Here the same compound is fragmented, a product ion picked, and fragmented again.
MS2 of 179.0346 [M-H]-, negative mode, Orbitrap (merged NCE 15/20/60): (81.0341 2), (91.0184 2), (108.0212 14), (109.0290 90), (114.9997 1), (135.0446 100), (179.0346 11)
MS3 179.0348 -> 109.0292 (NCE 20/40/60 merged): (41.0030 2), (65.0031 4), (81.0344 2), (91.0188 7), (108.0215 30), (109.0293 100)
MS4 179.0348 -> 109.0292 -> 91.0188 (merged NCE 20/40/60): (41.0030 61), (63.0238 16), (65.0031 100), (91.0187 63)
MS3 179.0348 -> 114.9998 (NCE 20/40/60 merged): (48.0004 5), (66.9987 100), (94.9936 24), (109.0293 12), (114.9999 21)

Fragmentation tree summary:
C9H7O4- -(C3H2O2)-> C6H5O2- -(H2O)-> C6H3O-
What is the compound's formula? C9H8O4
Best-matching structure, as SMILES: O=C(O)C1COc2ccccc2O1
